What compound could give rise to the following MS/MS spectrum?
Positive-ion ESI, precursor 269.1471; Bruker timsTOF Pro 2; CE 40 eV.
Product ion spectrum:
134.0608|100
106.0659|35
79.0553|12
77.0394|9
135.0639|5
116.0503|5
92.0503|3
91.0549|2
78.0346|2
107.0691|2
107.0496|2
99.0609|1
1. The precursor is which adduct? [M+H]+
2. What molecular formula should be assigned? C14H18F2N2O
3. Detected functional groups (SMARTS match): amide, secondary amine, benzene ring
4. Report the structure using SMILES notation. CC(NCc1cccc(C(N)=O)c1)C1CC(F)(F)C1
